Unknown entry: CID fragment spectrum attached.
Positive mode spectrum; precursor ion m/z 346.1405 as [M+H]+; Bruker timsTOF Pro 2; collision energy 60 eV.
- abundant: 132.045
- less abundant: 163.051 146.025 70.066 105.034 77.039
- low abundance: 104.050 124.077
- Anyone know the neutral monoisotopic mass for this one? 345.1325
- Formula, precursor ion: C17H20N3O5+
- Assign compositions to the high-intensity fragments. 163.051 C8H7N2O2+, 146.025 C8H4NO2+, 132.045 C8H6NO+, 105.034 C7H5O+, 70.066 C4H8N+
- Ion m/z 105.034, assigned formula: C7H5O+
- How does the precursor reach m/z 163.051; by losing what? C9H13NO3
- Fingerprint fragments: 77.039 = phenyl, 70.066 = pyrrolinium (proline/pyrrolidine immonium)
- Which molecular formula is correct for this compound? C17H19N3O5
- Sum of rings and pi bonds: 10
- Which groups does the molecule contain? carboxylic acid; amide; benzene ring; pyrrolidine; pyrimidine
- Propose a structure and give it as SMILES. [nH]1c(=O)c2ccccc2n(CCC(=O)N2CCCC2CC(=O)O)c1=O
- Identified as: 2-{1-[3-(2,4-dioxo-1,2,3,4-tetrahydroquinazolin-1-yl)propanoyl]pyrrolidin-2-yl}acetic acid
